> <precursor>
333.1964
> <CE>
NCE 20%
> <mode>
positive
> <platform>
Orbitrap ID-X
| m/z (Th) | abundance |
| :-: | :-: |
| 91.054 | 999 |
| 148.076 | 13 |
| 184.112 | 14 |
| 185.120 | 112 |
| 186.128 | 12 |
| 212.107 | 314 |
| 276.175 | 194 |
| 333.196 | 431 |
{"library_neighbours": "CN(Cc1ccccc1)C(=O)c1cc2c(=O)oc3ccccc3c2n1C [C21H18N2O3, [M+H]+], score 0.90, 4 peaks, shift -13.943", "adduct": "[M+H]+", "candidate_formulas": "C22H24N2O (+0.8 ppm), C14H25F5N2O (+1.3 ppm), C17H24F4N2 (+4.7 ppm); 14 CHNOPSFCl formulas within 5 ppm", "formula": "C22H24N2O", "fragments": "212.107 C14H14NO+; 185.120 C13H15N+; 91.054 C7H7+", "rdbe": "12", "groups": "amide; benzene ring", "smiles": "Cc1ccc(-c2cc(C(=O)N(C)Cc3ccccc3)c(C)[nH]2)cc1C"}
